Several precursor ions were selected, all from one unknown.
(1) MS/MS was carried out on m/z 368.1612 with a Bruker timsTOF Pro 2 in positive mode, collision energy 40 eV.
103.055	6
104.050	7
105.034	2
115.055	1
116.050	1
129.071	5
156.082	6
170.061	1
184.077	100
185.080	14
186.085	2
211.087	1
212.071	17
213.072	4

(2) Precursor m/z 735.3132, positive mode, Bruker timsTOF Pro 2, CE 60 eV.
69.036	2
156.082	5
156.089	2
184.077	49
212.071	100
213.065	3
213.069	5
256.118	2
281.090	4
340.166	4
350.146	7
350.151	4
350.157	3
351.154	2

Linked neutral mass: 367.1539 from 368.1612 as [M+H]+, 367.1530 from 735.3132 as [2M+H]+
Question: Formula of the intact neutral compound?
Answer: C20H21N3O4
Question: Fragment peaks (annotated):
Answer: from the [2M+H]+ precursor, 350.151 C20H20N3O3+; 340.166 C19H22N3O3+; 212.071 C13H10NO2+; 184.077 C12H10NO+; 156.082 C11H10N+
Question: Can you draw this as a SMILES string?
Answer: CC(C)N1C(=O)CC(NC(=O)c2nc(-c3ccccc3)oc2C2CC2)C1=O
Question: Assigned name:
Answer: 5-cyclopropyl-N-[2,5-dioxo-1-(propan-2-yl)pyrrolidin-3-yl]-2-phenyl-1,3-oxazole-4-carboxamide
